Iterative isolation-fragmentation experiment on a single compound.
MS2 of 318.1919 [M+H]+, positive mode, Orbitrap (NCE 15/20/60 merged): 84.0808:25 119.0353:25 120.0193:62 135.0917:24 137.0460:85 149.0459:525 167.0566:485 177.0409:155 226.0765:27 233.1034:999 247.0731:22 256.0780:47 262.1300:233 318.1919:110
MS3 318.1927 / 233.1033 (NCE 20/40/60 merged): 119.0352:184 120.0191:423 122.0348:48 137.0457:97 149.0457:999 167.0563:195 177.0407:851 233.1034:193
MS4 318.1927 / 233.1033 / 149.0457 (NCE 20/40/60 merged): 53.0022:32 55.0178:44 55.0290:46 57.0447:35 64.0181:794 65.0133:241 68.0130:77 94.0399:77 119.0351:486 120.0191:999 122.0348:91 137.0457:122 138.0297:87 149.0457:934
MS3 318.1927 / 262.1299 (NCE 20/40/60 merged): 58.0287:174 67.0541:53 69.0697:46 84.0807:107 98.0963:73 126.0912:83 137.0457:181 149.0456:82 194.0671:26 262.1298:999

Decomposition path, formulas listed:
C16H24N5O2+, minus C5H11N gives C11H13N4O2+, minus C5H8O gives C6H5N4O+
C16H24N5O2+, minus C4H8 gives C12H16N5O2+
Formula: C16H23N5O2
Smiles: CC(C)(C)n1ncc2c(=O)n(CC(=O)NC3CCCC3)cnc21
